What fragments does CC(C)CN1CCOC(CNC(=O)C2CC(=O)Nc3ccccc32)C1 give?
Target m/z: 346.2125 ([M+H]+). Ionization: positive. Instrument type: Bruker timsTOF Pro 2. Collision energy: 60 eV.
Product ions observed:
82.0649 = 33 (C5H8N+)
100.0757 = 82 (C5H10NO+)
101.0387 = 46 (C8H5+)
118.0648 = 82 (C8H8N+)
128.0498 = 999 (C9H6N+)
130.0653 = 50 (C9H8N+)
146.0603 = 483 (C9H8NO+)
156.1383 = 54 (C9H18NO+)
